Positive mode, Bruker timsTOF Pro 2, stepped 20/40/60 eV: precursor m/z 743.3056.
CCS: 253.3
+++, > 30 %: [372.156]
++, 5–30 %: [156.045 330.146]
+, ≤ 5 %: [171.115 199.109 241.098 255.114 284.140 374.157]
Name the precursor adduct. [2M+H]+. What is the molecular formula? C19H21N3O5. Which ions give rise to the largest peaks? 372.156 C19H22N3O5+, 330.146 C17H20N3O4+, 156.045 C10H6NO+. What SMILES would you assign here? CC(=O)N(CC(=O)O)CC1CN(C(=O)c2ccc3ncccc3c2)CCO1.
